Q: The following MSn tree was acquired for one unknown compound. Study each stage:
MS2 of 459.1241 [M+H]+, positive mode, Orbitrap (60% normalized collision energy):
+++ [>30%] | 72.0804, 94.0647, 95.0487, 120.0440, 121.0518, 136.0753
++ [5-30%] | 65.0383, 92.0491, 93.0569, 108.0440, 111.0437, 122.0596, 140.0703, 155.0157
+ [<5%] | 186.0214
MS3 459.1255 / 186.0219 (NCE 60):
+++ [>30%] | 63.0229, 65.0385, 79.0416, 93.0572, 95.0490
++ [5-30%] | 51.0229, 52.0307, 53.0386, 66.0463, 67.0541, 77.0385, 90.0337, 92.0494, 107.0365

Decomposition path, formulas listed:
C19H27N2O7S2+, minus C12H19NO4S gives C7H8NO3S+
Based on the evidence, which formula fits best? C19H26N2O7S2. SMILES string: CCN(CC)S(=O)(=O)c1ccc(OC)c(NS(=O)(=O)c2cc(OC)ccc2OC)c1.
